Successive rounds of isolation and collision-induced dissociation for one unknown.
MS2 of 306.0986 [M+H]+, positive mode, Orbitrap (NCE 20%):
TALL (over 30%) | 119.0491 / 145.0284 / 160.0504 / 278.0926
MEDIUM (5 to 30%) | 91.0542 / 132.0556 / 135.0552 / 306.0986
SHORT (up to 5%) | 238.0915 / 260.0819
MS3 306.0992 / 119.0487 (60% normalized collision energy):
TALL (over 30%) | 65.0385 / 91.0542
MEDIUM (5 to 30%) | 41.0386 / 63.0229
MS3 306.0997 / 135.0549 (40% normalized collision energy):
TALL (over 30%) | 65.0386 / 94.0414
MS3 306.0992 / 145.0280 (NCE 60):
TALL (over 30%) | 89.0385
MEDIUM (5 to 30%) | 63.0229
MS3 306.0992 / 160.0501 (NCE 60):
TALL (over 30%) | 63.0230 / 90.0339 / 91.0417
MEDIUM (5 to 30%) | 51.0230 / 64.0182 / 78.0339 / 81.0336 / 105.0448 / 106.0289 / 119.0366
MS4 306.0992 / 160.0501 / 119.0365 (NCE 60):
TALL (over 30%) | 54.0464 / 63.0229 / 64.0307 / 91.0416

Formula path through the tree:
C16H12N5O2+, minus C8H5N5O gives C8H7O+
C16H12N5O2+, minus C7H7N5 gives C9H5O2+
1. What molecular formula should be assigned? C16H11N5O2
2. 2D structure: O=C(Nc1cccc(-c2nn[nH]n2)c1)c1cc2ccccc2o1
